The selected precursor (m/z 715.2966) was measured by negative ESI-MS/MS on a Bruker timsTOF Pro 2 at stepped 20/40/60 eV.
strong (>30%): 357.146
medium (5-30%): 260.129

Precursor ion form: [2M-H]-. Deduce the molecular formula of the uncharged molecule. C19H22N2O5. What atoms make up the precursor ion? C38H43N4O10-. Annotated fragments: 357.146 C19H21N2O5-, 260.129 C15H18NO3-. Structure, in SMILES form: O=C1CC(Cc2ccc(C(=O)NC3CCC(C(=O)O)CC3)cc2)C(=O)N1.
